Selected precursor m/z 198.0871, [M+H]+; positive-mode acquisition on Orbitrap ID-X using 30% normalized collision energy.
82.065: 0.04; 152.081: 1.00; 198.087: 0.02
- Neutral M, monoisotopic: 197.0800
- Determine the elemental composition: C8H11N3O3
- Interpreted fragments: 152.081 C7H10N3O+
- Which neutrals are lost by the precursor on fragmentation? CH2O2 (formic acid (or H2O + CO)) to 152.081
- Elucidated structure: O=C(O)Cn1nc2n(c1=O)CCCC2
- Name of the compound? 2-{3-oxo-2H,3H,5H,6H,7H,8H-[1,2,4]triazolo[4,3-a]pyridin-2-yl}acetic acid
